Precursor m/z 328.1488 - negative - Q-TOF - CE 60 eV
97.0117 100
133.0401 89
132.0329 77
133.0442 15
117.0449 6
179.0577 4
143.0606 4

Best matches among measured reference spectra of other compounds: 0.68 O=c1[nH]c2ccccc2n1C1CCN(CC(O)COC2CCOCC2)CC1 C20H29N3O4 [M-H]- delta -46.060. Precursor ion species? [M-H]-. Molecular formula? C18H23N3OS. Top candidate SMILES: Cc1ccc(C(=O)Nc2ccccc2NC2CCN(C)CC2)s1.
